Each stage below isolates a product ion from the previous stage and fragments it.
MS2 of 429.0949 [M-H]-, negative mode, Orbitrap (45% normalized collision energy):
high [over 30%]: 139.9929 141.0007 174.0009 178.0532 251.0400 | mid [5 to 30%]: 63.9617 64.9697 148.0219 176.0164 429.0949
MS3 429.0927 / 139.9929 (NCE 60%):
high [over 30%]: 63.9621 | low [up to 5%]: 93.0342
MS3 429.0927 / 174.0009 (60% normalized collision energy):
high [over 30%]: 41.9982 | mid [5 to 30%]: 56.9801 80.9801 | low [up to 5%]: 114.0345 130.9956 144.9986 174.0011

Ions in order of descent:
C21H21N2O4S2-, minus C15H17N2O2S gives C6H4O2S-
C21H21N2O4S2-, minus C12H17NO3S gives C9H4NOS-
Q: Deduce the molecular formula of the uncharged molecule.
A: C21H22N2O4S2
Q: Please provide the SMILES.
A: CN(CC1CCCO1)S(=O)(=O)c1ccc(C(=O)Nc2ccc3sccc3c2)cc1
